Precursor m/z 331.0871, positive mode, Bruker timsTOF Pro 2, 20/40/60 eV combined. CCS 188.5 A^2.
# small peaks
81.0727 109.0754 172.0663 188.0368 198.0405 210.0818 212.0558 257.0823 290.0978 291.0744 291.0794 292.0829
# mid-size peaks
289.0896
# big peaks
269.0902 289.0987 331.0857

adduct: [M+Na]+
formula: C15H14F2N2O3
smiles: O=c1ccc(-c2ccc3c(c2)OCCCO3)nn1CC(F)F
name: 2-(2,2-difluoroethyl)-6-(3,4-dihydro-2H-1,5-benzodioxepin-7-yl)-2,3-dihydropyridazin-3-one
